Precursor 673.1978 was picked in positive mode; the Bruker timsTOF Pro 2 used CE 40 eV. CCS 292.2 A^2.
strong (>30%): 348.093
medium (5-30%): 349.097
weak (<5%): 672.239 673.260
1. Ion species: [2M+Na]+
2. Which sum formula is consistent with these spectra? C15H14F3N3O2
